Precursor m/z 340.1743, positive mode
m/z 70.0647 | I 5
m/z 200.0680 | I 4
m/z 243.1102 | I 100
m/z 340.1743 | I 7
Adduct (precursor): [M+H]+
What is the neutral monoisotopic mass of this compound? 339.1671
Neutral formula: C16H20F3N5
What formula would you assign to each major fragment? 243.1102 C12H14F3N2+, 200.0680 C10H9F3N+, 70.0647 C4H8N+
Which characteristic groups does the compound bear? tertiary amine; aniline nitrogen; benzene ring; piperazine; trifluoromethyl
Top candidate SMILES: c1(C(F)(F)F)cccc(N2CCN(Cc3nnc(C)n3C)CC2)c1
Which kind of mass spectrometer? Orbitrap ID-X
Collision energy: NCE 30
